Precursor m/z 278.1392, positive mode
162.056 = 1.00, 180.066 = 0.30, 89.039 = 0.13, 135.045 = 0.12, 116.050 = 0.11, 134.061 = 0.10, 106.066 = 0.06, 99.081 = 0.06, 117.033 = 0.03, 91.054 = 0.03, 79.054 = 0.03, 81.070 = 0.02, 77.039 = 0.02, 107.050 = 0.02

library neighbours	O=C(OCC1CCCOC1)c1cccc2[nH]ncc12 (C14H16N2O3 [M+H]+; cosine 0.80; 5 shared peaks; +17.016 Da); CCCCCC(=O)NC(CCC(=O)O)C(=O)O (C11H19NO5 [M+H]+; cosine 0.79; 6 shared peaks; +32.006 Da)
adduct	[M+H]+
formula	C15H19NO4
fragments	180.066 C9H10NO3+, 162.056 C9H8NO2+, 135.045 C8H7O2+, 116.050 C8H6N+, 89.039 C7H5+
diagnostic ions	91.054 = benzyl/tropylium
smiles	CC1(NC(=O)Cc2cccc(C(=O)O)c2)CCOCC1
instrument	Bruker timsTOF Pro 2
collision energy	20/40/60 eV combined
ccs	162.8
